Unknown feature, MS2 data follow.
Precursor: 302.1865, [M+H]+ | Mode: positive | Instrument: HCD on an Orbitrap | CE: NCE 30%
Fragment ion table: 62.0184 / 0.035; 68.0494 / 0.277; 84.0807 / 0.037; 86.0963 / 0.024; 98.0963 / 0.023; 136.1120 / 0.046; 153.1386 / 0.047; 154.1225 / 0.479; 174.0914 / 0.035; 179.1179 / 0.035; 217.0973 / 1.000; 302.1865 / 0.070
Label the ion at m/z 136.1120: C9H14N+
Neutral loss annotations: C5H11N (piperidine) to 217.0973
Diagnostic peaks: 84.0807 = tetrahydropyridinium (piperidine type)
Best-fit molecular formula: C17H23N3O2
Rings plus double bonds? 8
What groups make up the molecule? methoxy, tertiary amine, urea, benzene ring, piperidine, alkyne
Output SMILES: COc1ccc(NC(=O)NCC#CCN2CCCCC2)cc1
